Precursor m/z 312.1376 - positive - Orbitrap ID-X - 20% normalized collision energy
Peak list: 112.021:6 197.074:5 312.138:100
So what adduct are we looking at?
[M+H]+
Monoisotopic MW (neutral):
311.1304
Formulas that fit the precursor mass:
C14H21N3O3S (-0.1 ppm), C22H17NO (-2.2 ppm), C14H19ClFN5 (-3.1 ppm); 16 CHNOPSFCl formulas within 5 ppm
Formula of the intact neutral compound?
C14H21N3O3S
What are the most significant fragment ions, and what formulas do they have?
197.074 C9H13N2OS+, 112.021 C5H6NS+
Structure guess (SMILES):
Cc1nc(CN2CCOC(C(=O)N3CCOCC3)C2)cs1
What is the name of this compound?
4-[(2-methyl-1,3-thiazol-4-yl)methyl]-2-(morpholine-4-carbonyl)morpholine
